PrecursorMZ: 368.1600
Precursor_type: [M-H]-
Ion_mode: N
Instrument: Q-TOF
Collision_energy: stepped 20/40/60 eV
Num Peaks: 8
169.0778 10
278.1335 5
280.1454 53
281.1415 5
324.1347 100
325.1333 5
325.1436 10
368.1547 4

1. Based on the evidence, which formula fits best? C18H22F3N3O2
2. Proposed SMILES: c1ccc2[nH]cc(CCNC(=O)N3CCC(O)(C(F)(F)F)CC3)c2c1C
